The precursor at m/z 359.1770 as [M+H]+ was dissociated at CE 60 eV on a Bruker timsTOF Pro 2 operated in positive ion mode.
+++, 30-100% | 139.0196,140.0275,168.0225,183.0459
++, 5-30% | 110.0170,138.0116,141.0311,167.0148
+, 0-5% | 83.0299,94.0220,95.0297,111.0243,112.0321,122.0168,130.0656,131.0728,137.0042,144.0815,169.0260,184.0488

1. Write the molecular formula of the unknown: C20H23FN2O3
2. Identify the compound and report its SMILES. COc1ccc(F)c(C(=O)NCC2Cc3ccccc3N(C)C2)c1OC
3. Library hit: 6-fluoro-2,3-dimethoxy-N-[(1-methyl-1,2,3,4-tetrahydroquinolin-3-yl)methyl]benzamide
